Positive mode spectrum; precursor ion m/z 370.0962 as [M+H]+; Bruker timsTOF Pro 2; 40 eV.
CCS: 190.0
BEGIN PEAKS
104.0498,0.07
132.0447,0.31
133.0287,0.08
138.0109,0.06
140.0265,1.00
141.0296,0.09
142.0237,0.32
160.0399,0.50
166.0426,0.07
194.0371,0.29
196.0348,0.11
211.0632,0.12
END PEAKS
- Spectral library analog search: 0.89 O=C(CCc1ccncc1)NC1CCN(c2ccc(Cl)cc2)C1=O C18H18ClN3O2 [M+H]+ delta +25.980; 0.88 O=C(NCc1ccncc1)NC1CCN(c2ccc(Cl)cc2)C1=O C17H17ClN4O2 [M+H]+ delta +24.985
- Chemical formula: C19H16ClN3O3
- What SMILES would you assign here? O=C(Cc1noc2ccccc12)NC1CCN(c2ccc(Cl)cc2)C1=O
